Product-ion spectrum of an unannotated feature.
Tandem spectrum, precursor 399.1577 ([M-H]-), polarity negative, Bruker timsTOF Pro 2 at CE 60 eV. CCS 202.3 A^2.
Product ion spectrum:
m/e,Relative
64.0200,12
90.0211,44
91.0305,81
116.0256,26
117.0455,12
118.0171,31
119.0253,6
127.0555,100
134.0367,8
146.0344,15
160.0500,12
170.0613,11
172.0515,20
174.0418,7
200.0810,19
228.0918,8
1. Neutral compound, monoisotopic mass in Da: 400.1648
2. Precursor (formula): C22H19N6O2-
3. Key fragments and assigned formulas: 228.0918 C11H10N5O-; 170.0613 C11H8NO-; 127.0555 C10H7-; 64.0200 C4H2N-
4. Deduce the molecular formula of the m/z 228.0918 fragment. C11H10N5O-
5. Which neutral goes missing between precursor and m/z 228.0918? C11H9NO
6. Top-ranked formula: C22H20N6O2
7. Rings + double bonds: 16
8. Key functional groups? amide; benzene ring; pyridine; piperidine
9. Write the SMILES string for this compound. O=C(NC1CCCN(C(=O)c2cnc3[nH]nnc3c2)C1)c1ccc2ccccc2c1
